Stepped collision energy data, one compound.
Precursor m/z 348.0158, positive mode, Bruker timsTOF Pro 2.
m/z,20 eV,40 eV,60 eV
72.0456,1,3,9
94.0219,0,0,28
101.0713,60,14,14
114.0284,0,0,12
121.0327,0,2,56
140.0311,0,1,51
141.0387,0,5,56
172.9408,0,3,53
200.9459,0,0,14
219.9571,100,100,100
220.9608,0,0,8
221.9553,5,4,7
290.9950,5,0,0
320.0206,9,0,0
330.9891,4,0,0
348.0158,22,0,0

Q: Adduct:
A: [M+H]+
Q: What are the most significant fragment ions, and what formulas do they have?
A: 219.9571 C7H5BrF2N+, 141.0387 C7H5F2N+, 140.0311 C7H4F2N+, 121.0327 C7H4FN+, 101.0713 C4H9N2O+
Q: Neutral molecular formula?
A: C12H12BrF2N3O2
Q: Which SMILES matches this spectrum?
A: O=C1CN(C(=O)CNc2cc(Br)c(F)cc2F)CCN1
